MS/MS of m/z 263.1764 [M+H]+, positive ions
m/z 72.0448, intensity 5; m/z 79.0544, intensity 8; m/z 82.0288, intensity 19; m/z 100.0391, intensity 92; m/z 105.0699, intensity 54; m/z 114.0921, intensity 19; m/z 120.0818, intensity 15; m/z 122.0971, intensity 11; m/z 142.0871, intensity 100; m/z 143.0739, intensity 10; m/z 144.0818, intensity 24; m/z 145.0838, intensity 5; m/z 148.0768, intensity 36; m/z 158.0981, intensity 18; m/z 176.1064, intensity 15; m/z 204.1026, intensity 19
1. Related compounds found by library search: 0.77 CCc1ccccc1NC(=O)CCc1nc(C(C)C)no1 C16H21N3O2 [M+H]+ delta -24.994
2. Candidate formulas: C12H23FN2O3 (-0.6 ppm), C13H27O3P (-2.5 ppm), C14H27ClO2 (-3.2 ppm), C15H22N2O2 (+3.8 ppm); 8 CHNOPSFCl formulas within 10 ppm
3. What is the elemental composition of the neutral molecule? C15H22N2O2
4. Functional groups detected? amide; benzene ring
5. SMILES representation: C(CC(=O)Nc1c(C)cccc1C)C(=O)NCCC
6. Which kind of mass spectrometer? Bruker timsTOF Pro 2
7. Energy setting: 40 eV
